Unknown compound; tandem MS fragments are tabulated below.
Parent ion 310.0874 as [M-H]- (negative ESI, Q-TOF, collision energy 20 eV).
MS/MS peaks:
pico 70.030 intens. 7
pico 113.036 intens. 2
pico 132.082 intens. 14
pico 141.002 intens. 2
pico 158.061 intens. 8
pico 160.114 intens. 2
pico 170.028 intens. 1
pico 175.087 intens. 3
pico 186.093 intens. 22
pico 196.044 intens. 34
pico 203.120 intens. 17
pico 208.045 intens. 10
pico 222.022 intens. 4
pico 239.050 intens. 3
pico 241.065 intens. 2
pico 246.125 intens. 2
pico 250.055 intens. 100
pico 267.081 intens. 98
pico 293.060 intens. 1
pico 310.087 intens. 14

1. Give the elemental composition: C13H17N3O4S
2. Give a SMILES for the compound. NC(=O)NC(=O)CCN1CCS(=O)(=O)c2ccccc2C1
